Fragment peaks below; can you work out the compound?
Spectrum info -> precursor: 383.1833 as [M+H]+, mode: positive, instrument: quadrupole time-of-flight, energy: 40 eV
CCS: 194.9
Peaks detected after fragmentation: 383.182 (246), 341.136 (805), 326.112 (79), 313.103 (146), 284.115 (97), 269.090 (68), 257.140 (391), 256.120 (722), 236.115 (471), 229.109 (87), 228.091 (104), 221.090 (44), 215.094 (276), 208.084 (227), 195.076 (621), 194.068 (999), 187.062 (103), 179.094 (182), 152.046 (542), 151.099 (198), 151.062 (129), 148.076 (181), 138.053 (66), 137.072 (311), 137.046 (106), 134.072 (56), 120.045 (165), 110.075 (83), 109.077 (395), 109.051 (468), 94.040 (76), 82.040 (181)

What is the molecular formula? C19H22N6O3. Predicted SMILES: n1(C)c(=O)n(C)c(=O)c2c1n1c(-c3ccc(OCC)cc3)nnc1n2CCC.
